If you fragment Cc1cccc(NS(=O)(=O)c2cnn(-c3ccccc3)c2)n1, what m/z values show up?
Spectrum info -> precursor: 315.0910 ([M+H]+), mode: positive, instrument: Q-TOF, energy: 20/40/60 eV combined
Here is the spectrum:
Ion m/z      Int.         annotation
--------------------------------------
315.0906     999          C15H15N4O2S+
108.0692     461          C6H8N2+
80.0502      263          C5H6N+
207.0199     224
104.0504     213
81.0570      204
145.0758     69           C9H9N2+
249.1123     69
115.0554     68
77.0391      40           C6H5+
92.0501      32           C6H6N+
107.0603     25           C6H7N2+
107.0638     23
145.0809     22
